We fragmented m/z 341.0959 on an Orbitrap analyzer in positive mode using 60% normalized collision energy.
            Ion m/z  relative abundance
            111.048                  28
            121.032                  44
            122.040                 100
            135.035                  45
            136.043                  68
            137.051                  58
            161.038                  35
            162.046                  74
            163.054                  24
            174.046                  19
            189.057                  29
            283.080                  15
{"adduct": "[M+H]+", "neutral_mass": "340.0884", "precursor_ion": "C16H11F2N6O+", "formula": "C16H10F2N6O", "rdbe": "14", "class": "Aniline and substituted anilines", "groups": "aniline nitrogen; benzene ring; aryl fluoride", "smiles": "Fc1ccccc1Nc1nc2nonc2nc1Nc1ccccc1F"}
